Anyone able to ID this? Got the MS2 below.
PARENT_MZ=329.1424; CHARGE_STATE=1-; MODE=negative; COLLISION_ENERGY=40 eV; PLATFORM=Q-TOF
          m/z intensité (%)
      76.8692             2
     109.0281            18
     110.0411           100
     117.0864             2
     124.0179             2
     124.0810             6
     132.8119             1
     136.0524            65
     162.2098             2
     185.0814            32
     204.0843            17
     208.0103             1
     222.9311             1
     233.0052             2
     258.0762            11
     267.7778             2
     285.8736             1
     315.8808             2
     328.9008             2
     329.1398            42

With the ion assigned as [M-H]-, the free molecule has mass 329.1424 + 1.0073 = 330.1497.
Elemental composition C17H19FN4O2 (+1.4 ppm, RDBE 10), picked from 50 formulas within 10 ppm.
Fragment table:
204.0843 C12H11FNO-, loss of C5H7N3O
185.0814 C10H9N4-, loss of C7H9FO2
110.0411 C6H5FN-, loss of C11H13N3O2
The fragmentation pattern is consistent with COc1nccnc1N1CCC(C(=O)Nc2cccc(F)c2)CC1, formula C17H19FN4O2.
